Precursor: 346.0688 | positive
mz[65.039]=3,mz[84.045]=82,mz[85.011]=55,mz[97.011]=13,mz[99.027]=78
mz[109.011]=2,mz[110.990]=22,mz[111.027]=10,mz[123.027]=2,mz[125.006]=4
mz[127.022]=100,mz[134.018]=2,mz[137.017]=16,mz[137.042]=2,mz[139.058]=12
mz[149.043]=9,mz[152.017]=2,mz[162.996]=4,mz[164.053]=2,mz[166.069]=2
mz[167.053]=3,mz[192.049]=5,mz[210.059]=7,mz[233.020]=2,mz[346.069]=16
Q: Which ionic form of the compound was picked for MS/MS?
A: [M+H]+
Q: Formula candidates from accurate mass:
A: C16H12F5NS (+1.3 ppm), C11H16ClF3N3O2P (-1.6 ppm), C16H15N3O2S2 (+2.8 ppm), C15H12ClN5O3 (-3.9 ppm), C17H16NO3PS (+7.7 ppm); 107 CHNOPSFCl formulas within 10 ppm
Q: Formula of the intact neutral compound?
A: C16H15N3O2S2
Q: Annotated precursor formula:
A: C16H16N3O2S2+
Q: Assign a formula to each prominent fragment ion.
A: 139.058 C8H11S+; 137.017 C6H5N2S+; 127.022 C6H7OS+; 110.990 C5H3OS+; 99.027 C5H7S+; 97.011 C5H5S+; 85.011 C4H5S+; 84.045 C4H6NO+
Q: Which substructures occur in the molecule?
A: amide; pyridine; morpholine; thiophene; thiazole
Q: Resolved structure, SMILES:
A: CC1CN(C(=O)c2nc3cccnc3s2)CC(c2ccsc2)O1
Q: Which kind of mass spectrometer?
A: Bruker timsTOF Pro 2
Q: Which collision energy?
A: 40 eV
Q: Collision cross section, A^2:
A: 182.7
